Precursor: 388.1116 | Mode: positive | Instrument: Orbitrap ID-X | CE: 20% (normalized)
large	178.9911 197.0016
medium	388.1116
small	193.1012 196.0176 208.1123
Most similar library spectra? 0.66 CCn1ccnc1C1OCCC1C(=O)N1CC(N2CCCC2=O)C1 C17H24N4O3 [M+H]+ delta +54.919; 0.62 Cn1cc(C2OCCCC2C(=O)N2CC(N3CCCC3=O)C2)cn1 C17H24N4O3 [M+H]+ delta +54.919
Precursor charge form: [M+H]+
From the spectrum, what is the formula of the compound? C22H17N3O2S
Assigned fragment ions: 193.1012 C15H13+, 178.9911 C7H3N2O2S+
Structural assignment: O=C(c1cnc2sccn2c1=O)N1Cc2ccccc2C(c2ccccc2)C1
